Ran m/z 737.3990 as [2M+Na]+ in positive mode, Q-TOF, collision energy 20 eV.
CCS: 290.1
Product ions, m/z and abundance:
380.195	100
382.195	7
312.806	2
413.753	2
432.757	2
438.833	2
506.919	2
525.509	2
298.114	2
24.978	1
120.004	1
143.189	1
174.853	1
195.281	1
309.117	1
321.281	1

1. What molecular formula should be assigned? C20H27N3O3
2. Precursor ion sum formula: C40H54N6NaO6+
3. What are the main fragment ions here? 380.195 C20H27N3NaO3+
